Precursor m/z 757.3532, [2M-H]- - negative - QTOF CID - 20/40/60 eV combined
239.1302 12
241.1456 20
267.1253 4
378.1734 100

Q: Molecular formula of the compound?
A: C21H22FN5O
Q: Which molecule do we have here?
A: N-(4-fluorophenyl)-2-phenyl-2-[4-(4H-1,2,4-triazol-3-yl)piperidin-1-yl]acetamide
Q: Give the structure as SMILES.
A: O=C(Nc1ccc(F)cc1)C(c1ccccc1)N1CCC(c2nnc[nH]2)CC1
